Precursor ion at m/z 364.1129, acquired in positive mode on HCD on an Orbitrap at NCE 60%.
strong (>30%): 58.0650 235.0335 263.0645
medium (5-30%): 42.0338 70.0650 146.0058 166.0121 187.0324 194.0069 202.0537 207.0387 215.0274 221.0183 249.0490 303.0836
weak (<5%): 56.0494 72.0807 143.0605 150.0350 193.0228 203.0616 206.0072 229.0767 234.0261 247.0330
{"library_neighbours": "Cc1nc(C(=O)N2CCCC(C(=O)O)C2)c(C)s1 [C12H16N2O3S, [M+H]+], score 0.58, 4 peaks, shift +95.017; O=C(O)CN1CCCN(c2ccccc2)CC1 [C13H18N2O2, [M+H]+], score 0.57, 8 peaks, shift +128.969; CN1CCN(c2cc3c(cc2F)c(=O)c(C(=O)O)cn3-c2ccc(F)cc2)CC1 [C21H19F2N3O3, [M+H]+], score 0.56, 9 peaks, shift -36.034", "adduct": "[M+H]+", "formula": "C17H18FN3O3S", "smiles": "CN1CCN(c2c(F)cc3c(=O)c(C(=O)O)cn4c3c2SCC4)CC1", "name": "Rufloxacin"}
